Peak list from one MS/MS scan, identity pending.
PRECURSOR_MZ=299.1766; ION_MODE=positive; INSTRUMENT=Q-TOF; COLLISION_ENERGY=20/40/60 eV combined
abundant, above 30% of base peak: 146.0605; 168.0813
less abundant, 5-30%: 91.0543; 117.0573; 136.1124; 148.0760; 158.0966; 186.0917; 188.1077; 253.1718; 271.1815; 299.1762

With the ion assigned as [M+H-NH3]+, the free molecule has mass 299.1766 + 16.0193 = 315.1959.
19 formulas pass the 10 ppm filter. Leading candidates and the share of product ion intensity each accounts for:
C18H25N3O2 +3.8 ppm, 100%
C8H23F2N9O2 +5.1 ppm, 92%
C11H22FN9O +8.7 ppm, 94%
In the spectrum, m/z 253.1718 is attributed to C17H21N2+ from C18H25N3O2, which C11H22FN9O cannot reproduce.
Fragment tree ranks C18H25N3O2 first (+3.8 ppm, RDBE 8).
Fragment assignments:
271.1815 C17H23N2O+, loss of carbon monoxide (CO)
186.0917 C12H12NO+, loss of C6H11NO
148.0760 C9H10NO+, loss of C9H13NO
146.0605 C9H8NO+, loss of C9H15NO
91.0543 C7H7+, loss of C11H16N2O2
These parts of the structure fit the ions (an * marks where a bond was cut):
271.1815 *c1c(C)cccc1NCC(=O)N(C1CCCC1)C1CC1
91.0543 *c1cccc(C)c1*
Structure: Cc1cccc(NCC(=O)N(C2CCCC2)C2CC2)c1C(N)=O (C18H25N3O2).
